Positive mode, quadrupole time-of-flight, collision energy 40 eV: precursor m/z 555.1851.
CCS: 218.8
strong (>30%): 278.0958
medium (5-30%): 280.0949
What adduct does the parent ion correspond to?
[2M+H]+
What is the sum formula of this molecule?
C13H15N3O2S
Major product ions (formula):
278.0958 C13H16N3O2S+
